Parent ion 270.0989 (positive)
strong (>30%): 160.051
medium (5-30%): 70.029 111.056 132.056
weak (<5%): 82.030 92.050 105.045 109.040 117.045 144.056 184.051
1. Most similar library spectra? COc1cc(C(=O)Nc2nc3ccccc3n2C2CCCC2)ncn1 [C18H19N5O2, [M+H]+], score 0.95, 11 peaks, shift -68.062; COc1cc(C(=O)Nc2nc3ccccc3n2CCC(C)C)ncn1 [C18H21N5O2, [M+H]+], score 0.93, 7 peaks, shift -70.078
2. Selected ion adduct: [M+H]+
3. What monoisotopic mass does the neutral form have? 269.0913
4. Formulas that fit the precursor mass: C10H20FNO2S2 (-1.2 ppm), C13H11N5O2 (+1.3 ppm), C7H17Cl2N7 (-2.3 ppm), C8H11F4N5O (+6.1 ppm); 20 CHNOPSFCl formulas within 10 ppm
5. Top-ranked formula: C13H11N5O2
6. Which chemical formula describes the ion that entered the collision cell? C13H12N5O2+
7. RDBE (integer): 11
8. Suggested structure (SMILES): COc1cc(C(=O)Nc2nc3ccccc3[nH]2)ncn1
9. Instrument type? Bruker timsTOF Pro 2
10. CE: 40 eV
11. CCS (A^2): 159.4
